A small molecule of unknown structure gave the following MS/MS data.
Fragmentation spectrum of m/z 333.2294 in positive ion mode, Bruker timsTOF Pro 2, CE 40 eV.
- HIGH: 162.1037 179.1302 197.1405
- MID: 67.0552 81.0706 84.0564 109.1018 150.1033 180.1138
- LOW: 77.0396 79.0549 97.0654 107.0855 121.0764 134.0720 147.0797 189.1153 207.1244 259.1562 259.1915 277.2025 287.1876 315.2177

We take [M+H]+, so the intact neutral weighs 333.2294 - 1.0073 = 332.2221 Da.
Candidates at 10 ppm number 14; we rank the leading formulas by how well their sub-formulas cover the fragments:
C18H28N4O2 +2.7 ppm, 100%
C16H33N2O3P -2.3 ppm, 98%
C11H25FN10O +7.3 ppm, 98%
The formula C18H28N4O2 best accounts for the observed fragments, at +2.7 ppm and RDBE 7.
The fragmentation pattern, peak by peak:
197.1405 C9H17N4O+, loss of C9H12O
180.1138 C9H14N3O+, loss of C9H15NO
179.1302 C9H15N4+, loss of C9H14O2
162.1037 C9H12N3+, loss of C9H17NO2
109.1018 C8H13+, loss of C10H16N4O2
Substructure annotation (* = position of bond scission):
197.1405 *NCC1CC(c2nncn2C)CC1O
180.1138 *CC1CC(c2nncn2C)CC1O
179.1302 *NCC1CC(c2nncn2C)CC1*
162.1037 *CC1CC(c2nncn2C)CC1*
ID: Cn1cnnc1C1CC(O)C(CNC(=O)C2(C3CCC3)CCC2)C1  FORMULA: C18H28N4O2
